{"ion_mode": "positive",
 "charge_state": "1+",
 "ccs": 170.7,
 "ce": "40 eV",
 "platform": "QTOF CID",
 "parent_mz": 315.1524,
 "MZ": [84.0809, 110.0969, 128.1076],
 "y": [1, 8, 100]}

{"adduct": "[M+H]+", "candidate_formulas": "C15H20F2N2O3 (+2.9 ppm), C9H23ClN6O4 (-5.8 ppm), C14H22N2O6 (-8.5 ppm); 40 CHNOPSFCl formulas within 10 ppm", "formula": "C15H20F2N2O3", "fragments": "128.1076 C7H14NO+; 110.0969 C7H12N+", "groups": "amide, alcohol, tertiary amine, benzene ring, pyrrolidine", "smiles": "CC1CN(C(C)C(=O)Nc2ccccc2OC(F)F)CC1O"}
